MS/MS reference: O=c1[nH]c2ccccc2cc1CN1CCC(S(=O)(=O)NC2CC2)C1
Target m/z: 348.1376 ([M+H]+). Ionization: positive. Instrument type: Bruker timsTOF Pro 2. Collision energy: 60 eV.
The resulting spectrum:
Major [>30%]	130.0655 158.0605
Moderate [5-30%]	103.0545 115.0545 128.0498
Minor [<5%]	77.0387 156.0449
